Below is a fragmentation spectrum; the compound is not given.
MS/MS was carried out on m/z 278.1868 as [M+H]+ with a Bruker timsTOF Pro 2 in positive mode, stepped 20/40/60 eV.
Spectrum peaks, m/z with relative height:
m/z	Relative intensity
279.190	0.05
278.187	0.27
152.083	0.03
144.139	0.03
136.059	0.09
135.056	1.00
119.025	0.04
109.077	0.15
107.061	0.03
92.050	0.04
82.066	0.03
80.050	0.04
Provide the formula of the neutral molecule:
C15H23N3O2
Translate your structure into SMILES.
Cc1ccc(NC(=O)NCC2CCOC2C(C)C)cn1
